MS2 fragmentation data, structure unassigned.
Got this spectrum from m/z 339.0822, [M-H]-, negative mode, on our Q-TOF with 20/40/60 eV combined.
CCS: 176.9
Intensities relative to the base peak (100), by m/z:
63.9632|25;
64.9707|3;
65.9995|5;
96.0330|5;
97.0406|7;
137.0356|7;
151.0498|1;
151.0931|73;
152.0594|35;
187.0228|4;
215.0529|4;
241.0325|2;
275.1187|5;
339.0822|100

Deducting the [M-H]- adduct from the precursor gives 339.0822 + 1.0073 = 340.0895 Da.
Formula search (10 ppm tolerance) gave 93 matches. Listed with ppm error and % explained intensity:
C15H17FN2O4S +0.5 ppm, 100%
C10H18ClFN6O2S +3.0 ppm, 100%
C9H21N6O2PS2 -3.0 ppm, 100%
Coverage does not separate C15H17FN2O4S from C9H21N6O2PS2; the formula is C15H17FN2O4S (+0.5 ppm, RDBE 8).
Product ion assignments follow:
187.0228 C11H7OS-, loss of C4H9FN2O3
152.0594 C7H8N2O2-, loss of C8H8FO2S
137.0356 C6H5N2O2-, loss of C9H11FO2S
97.0406 C4H5N2O-, loss of C11H11FO3S
96.0330 C4H4N2O-, loss of C11H12FO3S
63.9632 O2S-, loss of C15H16FN2O2
Substructures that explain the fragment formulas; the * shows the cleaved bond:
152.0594 *C(C)C(=O)Nc1cc(C)no1
97.0406 *Nc1cc(C)no1
96.0330 *Nc1cc(C)no1
This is 2-[1-(4-fluorophenyl)ethanesulfonyl]-N-(3-methyl-1,2-oxazol-5-yl)propanamide (C15H17FN2O4S): Cc1cc(NC(=O)C(C)S(=O)(=O)C(C)c2ccc(F)cc2)on1
Stereochemical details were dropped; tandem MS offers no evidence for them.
